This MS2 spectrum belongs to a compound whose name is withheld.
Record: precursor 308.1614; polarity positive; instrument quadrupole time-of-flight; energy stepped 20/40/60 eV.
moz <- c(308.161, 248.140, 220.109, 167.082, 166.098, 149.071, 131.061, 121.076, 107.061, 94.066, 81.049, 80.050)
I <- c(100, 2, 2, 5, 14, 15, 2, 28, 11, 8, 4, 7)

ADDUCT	[M+H]+
FRAGMENTS	166.098 C8H12N3O+; 149.071 C8H9N2O+; 121.076 C7H9N2+
FORMULA	C15H21N3O4
RDBE	7
SMILES	Cn1cncc1C1CC1C(=O)NC1(CC(=O)O)CCCOC1
